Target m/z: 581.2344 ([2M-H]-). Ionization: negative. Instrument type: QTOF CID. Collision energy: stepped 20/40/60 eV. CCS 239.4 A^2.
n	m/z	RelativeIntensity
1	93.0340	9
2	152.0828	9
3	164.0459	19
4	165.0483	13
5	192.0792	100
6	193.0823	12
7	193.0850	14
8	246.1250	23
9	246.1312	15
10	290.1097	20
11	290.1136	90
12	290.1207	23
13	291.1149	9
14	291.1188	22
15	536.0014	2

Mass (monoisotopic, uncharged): 291.1219. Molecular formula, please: C14H17N3O4. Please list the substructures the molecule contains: carboxylic acid; amide; furan; pyrazole. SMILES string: CCn1cc(C(=O)N(C)Cc2cc(C(=O)O)c(C)o2)cn1.
